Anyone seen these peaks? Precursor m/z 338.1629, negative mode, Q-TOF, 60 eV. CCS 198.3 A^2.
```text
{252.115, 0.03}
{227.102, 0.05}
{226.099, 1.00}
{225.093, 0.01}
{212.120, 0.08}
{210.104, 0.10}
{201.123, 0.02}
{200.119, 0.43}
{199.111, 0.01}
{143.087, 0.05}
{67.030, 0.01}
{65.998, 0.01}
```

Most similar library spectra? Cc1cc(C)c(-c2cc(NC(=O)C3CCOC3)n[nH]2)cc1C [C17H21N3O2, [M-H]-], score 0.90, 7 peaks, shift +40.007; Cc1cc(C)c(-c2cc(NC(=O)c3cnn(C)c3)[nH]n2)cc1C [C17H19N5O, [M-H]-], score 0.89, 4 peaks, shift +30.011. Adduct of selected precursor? [M-H]-. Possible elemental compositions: C18H21N5O2 (+1.9 ppm), C15H25N5O2S (-8.0 ppm), C12H26ClN5O4 (+8.4 ppm), C15H22F5N3 (-9.5 ppm); 34 CHNOPSFCl formulas within 10 ppm. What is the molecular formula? C18H21N5O2. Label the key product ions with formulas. 226.099 C13H12N3O-; 210.104 C13H12N3-; 200.119 C12H14N3-. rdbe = 11. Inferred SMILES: Cc1cc(C)c(-c2cc(NC(=O)c3cnn(CCO)c3)[nH]n2)cc1C.
